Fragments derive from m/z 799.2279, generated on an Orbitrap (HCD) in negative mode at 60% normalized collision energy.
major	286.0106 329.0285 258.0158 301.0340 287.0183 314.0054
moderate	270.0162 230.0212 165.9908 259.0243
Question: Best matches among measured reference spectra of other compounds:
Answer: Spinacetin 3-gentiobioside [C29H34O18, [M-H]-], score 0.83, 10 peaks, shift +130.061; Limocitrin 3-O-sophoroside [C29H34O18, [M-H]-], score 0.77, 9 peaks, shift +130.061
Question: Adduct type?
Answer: [M-H]-
Question: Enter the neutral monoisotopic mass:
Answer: 800.2375
Question: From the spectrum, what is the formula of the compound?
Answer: C35H44O21
Question: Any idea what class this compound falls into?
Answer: Flavonoids / Flavonoid glycosides
Question: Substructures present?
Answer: phenol; alcohol; methoxy; glycoside; benzene ring
Question: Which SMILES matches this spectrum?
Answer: COc1cc(-c2oc3cc(O)c(OC)c(O)c3c(=O)c2OC2OC(COC3OC(C)C(O)C(O)C3O)C(O)C(O)C2OC2OC(C)C(O)C(O)C2O)ccc1O
